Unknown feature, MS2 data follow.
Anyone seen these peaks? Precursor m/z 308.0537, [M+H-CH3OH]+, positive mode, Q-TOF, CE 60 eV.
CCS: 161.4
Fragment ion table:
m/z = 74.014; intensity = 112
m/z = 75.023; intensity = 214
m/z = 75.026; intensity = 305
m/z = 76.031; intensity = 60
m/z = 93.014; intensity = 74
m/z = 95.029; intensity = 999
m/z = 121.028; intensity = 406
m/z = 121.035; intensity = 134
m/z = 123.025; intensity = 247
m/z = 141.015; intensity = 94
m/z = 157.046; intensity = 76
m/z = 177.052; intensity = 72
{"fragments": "121.028 C7H5O2+, 95.029 C6H4F+, 75.023 C6H3+", "formula": "C16H12F3NO4", "smiles": "COC(=O)c1cc(NC(=O)c2ccccc2OC(F)F)ccc1F"}
